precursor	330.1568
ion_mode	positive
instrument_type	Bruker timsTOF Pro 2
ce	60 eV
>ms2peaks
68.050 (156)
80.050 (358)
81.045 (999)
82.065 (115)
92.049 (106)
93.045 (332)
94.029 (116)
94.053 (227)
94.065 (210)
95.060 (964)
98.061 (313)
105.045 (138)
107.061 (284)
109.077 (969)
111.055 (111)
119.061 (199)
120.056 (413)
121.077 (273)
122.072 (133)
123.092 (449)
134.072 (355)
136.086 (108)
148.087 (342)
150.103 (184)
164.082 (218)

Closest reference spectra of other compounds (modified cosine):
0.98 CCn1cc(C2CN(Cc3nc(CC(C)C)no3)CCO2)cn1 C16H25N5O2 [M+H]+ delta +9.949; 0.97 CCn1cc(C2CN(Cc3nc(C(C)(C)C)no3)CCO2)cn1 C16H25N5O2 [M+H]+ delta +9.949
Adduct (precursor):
[M+H]+
Neutral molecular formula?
C16H19N5O3
Determine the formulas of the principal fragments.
109.077 C6H9N2+, 95.060 C5H7N2+, 81.045 C4H5N2+
Give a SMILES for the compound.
c1occc1-c1noc(CN2CCOC(c3cnn(CC)c3)C2)n1
Best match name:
2-(1-ethyl-1H-pyrazol-4-yl)-4-{[3-(furan-3-yl)-1,2,4-oxadiazol-5-yl]methyl}morpholine
